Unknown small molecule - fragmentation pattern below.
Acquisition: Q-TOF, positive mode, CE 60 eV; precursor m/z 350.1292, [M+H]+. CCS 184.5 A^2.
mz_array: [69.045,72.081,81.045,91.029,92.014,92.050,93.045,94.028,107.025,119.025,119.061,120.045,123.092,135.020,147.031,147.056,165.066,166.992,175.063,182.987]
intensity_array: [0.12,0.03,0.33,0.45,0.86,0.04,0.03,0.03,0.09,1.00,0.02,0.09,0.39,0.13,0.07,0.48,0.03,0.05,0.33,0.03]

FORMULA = C15H19N5O3S
RDBE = 9
GROUPS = sulfonamide, pyridine, pyrazole
SMILES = CCc1noc2ncc(S(=O)(=O)NCC(C)Cn3cccn3)cc12
